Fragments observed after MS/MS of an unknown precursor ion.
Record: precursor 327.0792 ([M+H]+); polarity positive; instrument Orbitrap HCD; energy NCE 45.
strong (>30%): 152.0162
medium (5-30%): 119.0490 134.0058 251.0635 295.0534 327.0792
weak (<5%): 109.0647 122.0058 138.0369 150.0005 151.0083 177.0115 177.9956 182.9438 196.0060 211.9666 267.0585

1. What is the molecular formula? C17H14N2O3S
2. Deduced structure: c1c(C)cccc1C(=O)Nc1c(C(=O)OC)sc2ncccc12
3. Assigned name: METHYL 3-(3-METHYLBENZAMIDO)THIENO[2,3-B]PYRIDINE-2-CARBOXYLATE
